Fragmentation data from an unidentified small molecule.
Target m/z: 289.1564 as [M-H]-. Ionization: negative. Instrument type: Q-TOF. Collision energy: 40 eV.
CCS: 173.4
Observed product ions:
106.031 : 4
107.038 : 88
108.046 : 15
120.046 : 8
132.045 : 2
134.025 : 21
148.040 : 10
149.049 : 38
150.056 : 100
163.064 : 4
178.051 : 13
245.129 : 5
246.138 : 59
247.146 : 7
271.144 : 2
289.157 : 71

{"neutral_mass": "290.1630", "precursor_ion": "C16H21N2O3-", "fragments": "246.138 C14H18N2O2-; 150.056 C8H8NO2-; 149.049 C8H7NO2-; 134.025 C7H4NO2-; 107.038 C6H5NO-", "formula": "C16H22N2O3", "groups": "amide, phenol, benzene ring, long alkyl chain", "smiles": "CC(=O)Nc1ccc(O)c(C(=O)N2CCCCCCC2)c1"}
